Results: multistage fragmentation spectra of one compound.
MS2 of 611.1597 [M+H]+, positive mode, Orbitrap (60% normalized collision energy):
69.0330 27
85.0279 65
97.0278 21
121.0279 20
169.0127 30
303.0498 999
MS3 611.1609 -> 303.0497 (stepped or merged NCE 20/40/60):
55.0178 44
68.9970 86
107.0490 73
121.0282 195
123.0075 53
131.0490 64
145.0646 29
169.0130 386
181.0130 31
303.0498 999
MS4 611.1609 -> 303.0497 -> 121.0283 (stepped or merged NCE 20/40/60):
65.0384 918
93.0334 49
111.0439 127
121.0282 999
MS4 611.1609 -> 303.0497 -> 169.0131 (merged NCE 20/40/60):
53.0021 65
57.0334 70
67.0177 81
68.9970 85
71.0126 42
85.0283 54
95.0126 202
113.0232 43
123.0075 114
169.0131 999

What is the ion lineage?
C27H31O16+ -(C12H20O9)-> C15H11O7+
- Top-ranked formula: C27H30O16
- Which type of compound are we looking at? Flavonoids
- Elucidated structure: CC1OC(Oc2cc(O)c3c(=O)c(OC4OC(CO)C(O)C(O)C4O)c(-c4ccc(O)cc4)oc3c2O)C(O)C(O)C1O
- Identified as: Sinocrassoside C1
- Known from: Sinocrassula indica, Sedum sarmentosum
